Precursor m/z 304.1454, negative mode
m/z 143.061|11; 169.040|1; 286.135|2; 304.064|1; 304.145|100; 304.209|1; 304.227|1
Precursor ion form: [M-H]-. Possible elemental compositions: C19H19N3O (-0.4 ppm), C9H17F2N9O (+0.9 ppm), C11H21ClFN7 (-1.4 ppm), C14H19F4N3 (+3.8 ppm), C7H22F2N7O2P (-4.6 ppm); 10 CHNOPSFCl formulas within 5 ppm. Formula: C19H19N3O. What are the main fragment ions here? 143.061 C9H7N2-. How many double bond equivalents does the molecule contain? 12. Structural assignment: Cc1cc(C)c(NC(=O)c2cc3ccccc3nc2N)c(C)c1. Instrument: Orbitrap ID-X. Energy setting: NCE 20%.
